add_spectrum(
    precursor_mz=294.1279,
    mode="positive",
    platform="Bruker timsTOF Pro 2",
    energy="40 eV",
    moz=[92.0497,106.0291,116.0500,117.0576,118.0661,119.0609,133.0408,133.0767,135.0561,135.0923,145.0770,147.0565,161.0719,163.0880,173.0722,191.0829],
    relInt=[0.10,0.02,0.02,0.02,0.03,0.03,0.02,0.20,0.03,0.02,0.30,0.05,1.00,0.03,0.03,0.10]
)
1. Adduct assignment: [M+H]+
2. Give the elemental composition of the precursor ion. C14H20N3O2S+
3. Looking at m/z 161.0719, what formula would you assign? C9H9N2O+
4. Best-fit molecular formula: C14H19N3O2S
5. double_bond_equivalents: 7
6. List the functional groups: amide, aniline nitrogen, thioether, pyridine, morpholine
7. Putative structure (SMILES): O=C(c1cccnc1N1CCOCC1)N1CCSCC1
